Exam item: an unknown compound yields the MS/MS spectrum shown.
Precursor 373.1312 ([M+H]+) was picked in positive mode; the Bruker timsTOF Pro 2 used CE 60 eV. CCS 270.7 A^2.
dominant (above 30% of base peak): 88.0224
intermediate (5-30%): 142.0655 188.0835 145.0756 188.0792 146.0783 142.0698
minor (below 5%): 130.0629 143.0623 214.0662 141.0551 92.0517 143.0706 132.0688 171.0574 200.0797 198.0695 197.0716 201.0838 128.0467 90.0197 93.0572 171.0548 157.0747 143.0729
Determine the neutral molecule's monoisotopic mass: 372.1256. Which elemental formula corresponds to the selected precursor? C18H21N4O3S+. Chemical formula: C18H20N4O3S. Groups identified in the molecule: amide; thioether; benzene ring; pyrimidine. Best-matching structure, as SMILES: CCCC(=O)N1CSCC1C(=O)Nc1ccc(Oc2ncccn2)cc1.
